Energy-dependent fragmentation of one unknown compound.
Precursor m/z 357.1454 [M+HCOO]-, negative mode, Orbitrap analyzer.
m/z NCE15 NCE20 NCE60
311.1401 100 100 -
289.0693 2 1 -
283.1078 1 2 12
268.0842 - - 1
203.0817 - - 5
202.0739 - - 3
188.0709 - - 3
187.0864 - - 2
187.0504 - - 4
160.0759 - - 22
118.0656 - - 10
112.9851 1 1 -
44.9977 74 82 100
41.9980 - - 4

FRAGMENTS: 311.1401 C18H19N2O3-; 283.1078 C16H15N2O3-; 160.0759 C10H10NO-
FORMULA: C18H20N2O3
SMILES: CC(=O)Nc1ccc(C2(C(=O)NCc3ccco3)CCC2)cc1
NAME: 1-(4-ACETAMIDOPHENYL)-N-[(FURAN-2-YL)METHYL]CYCLOBUTANE-1-CARBOXAMIDE
